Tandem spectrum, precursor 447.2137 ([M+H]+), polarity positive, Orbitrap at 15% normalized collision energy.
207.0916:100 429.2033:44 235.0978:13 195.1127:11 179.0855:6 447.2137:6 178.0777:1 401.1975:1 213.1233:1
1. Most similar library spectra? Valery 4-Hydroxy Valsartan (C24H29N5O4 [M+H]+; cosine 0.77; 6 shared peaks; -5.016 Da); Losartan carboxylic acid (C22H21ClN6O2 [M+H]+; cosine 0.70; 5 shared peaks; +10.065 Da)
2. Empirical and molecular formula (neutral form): C24H26N6O3
3. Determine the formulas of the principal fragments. 429.2033 C24H25N6O2+, 235.0978 C14H11N4+, 207.0916 C14H11N2+
4. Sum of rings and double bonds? 15
5. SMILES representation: CCCc1nc(C(C)(C)O)c(C(=O)O)n1Cc1ccc(-c2ccccc2-c2nn[nH]n2)cc1
6. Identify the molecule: Olmesartan
